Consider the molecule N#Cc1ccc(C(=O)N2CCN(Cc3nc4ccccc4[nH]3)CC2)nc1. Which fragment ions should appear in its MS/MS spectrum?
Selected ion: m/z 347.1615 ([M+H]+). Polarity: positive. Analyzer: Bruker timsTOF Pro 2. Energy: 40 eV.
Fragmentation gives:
131.061:100 [C8H7N2+],98.084:69 [C5H10N2+],174.067:39 [C9H8N3O+],229.109:39 [C12H13N4O+],200.082:14 [C11H10N3O+],131.025:10 [C7H3N2O+]
CCS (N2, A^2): 185.0
